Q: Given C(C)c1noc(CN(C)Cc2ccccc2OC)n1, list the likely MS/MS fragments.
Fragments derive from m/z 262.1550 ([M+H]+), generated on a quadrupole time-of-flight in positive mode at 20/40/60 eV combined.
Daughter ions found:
Moderate, 5-30%: 164.108 [C10H14NO+]	93.070 [C7H9+]	65.039 [C5H5+] | Intense, 30-100%: 121.065 [C8H9O+]	91.054 [C7H7+]
Collision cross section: 158.5
